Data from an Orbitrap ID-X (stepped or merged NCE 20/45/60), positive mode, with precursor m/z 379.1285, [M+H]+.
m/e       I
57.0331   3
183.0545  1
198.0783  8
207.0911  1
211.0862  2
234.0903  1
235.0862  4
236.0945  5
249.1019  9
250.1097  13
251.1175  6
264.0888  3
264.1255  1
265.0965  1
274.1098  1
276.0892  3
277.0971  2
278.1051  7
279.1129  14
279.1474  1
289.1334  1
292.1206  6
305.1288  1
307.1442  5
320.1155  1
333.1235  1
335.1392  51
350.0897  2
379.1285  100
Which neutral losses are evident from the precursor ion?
CO2 (carbon dioxide) to 335.1392
Which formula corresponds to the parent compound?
C21H18N2O5
Natural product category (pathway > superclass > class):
Alkaloids; Tryptophan alkaloids; Pyrroloquinoline alkaloids
Notes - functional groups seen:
lactone, alcohol, methoxy, benzene ring, pyridine
SMILES:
c1(=O)c2c(cc3n1Cc1cc4cc(OC)ccc4nc1-3)C(O)(CC)C(=O)OC2
Name:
10-Methoxycamptothecin
